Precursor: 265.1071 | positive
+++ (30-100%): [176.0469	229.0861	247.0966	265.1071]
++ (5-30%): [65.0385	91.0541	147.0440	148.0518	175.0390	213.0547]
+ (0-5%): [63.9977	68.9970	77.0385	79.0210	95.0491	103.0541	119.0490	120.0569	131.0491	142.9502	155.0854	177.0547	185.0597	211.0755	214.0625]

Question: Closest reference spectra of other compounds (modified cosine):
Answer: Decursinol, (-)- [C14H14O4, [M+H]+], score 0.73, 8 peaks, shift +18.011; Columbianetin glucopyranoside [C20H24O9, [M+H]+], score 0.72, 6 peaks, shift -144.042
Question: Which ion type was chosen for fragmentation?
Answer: [M+H]+
Question: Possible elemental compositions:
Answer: C14H16O5 (+0.2 ppm), C11H17FO6 (-4.1 ppm), C15H12N4O (-4.9 ppm); 11 CHNOPSFCl formulas within 5 ppm
Question: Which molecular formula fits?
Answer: C14H16O5
Question: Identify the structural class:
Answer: Phenylpropanoids and polyketides / Coumarins and derivatives
Question: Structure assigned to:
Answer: (+)-Peusedanol
Question: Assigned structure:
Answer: c12ccc(=O)oc1cc(O)c(CC(O)C(C)(C)O)c2
Question: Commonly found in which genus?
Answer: Peucedanum
Question: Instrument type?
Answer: Orbitrap ID-X, MSn scans merged into one pseudo-MS2
Question: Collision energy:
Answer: stepped or merged NCE 20/30/40/60
